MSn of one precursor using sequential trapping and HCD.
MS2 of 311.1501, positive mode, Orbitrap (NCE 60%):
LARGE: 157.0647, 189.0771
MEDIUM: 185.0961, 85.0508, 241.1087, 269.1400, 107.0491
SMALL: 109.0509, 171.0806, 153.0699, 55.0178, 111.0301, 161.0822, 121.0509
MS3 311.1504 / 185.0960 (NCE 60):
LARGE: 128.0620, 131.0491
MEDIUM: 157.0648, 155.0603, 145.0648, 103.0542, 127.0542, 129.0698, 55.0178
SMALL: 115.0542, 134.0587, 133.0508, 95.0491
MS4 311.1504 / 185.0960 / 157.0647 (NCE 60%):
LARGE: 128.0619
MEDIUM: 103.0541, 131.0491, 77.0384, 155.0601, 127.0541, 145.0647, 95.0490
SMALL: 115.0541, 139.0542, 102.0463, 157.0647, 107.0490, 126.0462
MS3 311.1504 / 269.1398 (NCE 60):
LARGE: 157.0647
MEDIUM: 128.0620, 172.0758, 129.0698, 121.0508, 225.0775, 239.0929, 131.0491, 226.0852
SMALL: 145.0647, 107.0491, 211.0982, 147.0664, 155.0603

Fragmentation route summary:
C17H19N4O2+, minus C4H6N4O gives C13H13O+, minus C2H4 gives C11H9O+
C17H19N4O2+, minus C2H2O gives C15H17N4O+
1. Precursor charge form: [M+H]+
2. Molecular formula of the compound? C17H18N4O2
3. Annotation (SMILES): CCOc1ccc(C2C3=C(CCCC3=O)Nc3ncnn32)cc1
